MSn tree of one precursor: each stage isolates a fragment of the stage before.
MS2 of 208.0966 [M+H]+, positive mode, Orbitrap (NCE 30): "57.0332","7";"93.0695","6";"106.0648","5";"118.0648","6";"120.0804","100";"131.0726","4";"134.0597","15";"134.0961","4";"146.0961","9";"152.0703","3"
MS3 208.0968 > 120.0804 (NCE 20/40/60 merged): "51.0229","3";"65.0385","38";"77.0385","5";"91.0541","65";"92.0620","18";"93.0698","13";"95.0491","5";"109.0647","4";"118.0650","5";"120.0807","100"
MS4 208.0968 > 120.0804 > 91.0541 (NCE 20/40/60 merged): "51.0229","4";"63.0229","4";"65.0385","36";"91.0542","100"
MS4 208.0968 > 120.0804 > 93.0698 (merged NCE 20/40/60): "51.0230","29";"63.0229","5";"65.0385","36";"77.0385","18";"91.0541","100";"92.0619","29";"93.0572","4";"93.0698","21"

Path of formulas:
C11H14NO3+ -(C3H4O3)-> C8H10N+ -(CH3N)-> C7H7+
C11H14NO3+ -(C3H4O3)-> C8H10N+ -(CHN)-> C7H9+
{"formula": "C11H13NO3", "smiles": "O1C(=O)N(c2cccc(C)c2)CC1CO", "name": "Toloxatone"}
